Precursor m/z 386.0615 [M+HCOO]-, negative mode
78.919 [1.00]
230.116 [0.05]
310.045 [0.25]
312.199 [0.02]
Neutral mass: 341.0627. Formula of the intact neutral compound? C15H20BrNO3. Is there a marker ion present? 78.919 = bromide. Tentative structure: O=C(CC1CCOCC1)NC(CO)c1cccc(Br)c1. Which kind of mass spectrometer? Bruker timsTOF Pro 2. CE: 40 eV. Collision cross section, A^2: 184.0.
